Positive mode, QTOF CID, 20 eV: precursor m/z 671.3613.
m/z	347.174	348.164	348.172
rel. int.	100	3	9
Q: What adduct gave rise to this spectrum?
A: [2M+Na]+
Q: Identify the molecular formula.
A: C17H25FN2O3
Q: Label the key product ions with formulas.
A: 347.174 C17H25FN2NaO3+
